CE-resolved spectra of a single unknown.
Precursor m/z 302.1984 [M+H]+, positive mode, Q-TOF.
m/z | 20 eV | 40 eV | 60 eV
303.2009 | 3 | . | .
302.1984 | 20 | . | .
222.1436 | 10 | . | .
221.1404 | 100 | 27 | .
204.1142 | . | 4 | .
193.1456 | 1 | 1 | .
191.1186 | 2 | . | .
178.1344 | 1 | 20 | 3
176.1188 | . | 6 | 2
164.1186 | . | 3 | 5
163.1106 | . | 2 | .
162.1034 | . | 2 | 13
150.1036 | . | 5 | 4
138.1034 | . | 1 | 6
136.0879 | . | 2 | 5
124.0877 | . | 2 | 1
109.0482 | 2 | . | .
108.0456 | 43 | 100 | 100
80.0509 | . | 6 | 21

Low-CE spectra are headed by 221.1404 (C11H17N4O+); high-CE spectra are headed by 108.0456 (C6H6NO+).
Fragment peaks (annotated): 221.1404 C11H17N4O+, 178.1344 C10H16N3+, 162.1034 C9H12N3+, 108.0456 C6H6NO+, 80.0509 C5H6N+. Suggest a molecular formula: C16H23N5O. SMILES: CC(C)c1nc(C2CCCCN2C(=O)c2cccn2C)n[nH]1.
